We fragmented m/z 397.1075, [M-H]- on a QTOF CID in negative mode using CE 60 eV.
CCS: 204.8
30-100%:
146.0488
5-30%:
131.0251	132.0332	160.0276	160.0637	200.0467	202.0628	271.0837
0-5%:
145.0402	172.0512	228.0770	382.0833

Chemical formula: C20H19ClN4O3
Structure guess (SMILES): Cn1c(=O)[nH]c2ccc(C(=O)N3CCN(Cc4ccc(Cl)cc4)C(=O)C3)cc21
